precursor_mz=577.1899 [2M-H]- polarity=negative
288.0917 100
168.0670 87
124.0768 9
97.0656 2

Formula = C12H19NO5S
Fragments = 288.0917 C12H18NO5S-, 168.0670 C8H10NO3-, 124.0768 C7H10NO-
Name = 2-[cyclopropyl(1-methanesulfonylpropan-2-yl)carbamoyl]cyclopropane-1-carboxylic acid
Smiles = CC(CS(C)(=O)=O)N(C(=O)C1CC1C(=O)O)C1CC1
Instrument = Bruker timsTOF Pro 2
Collision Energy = stepped 20/40/60 eV
Ccs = 227.1
